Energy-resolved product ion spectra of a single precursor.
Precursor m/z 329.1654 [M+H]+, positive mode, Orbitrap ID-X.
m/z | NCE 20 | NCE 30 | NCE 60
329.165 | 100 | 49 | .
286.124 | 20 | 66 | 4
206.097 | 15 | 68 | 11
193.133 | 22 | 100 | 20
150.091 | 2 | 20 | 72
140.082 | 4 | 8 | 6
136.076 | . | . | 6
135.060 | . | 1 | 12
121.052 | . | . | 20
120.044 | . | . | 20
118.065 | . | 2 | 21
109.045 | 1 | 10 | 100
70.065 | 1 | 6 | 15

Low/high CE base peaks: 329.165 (C19H22FN2O2+) / 109.045 (C7H6F+).
Exercise: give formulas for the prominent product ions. 286.124 C17H17FNO2+, 206.097 C12H13FNO+, 193.133 C11H17N2O+, 150.091 C9H12NO+, 121.052 C7H7NO+, 120.044 C7H6NO+, 118.065 C8H8N+, 109.045 C7H6F+. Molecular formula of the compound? C19H21FN2O2. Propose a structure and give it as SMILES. C(C(=O)N1CCN(c2ccccc2OC)CC1)c1cccc(F)c1.
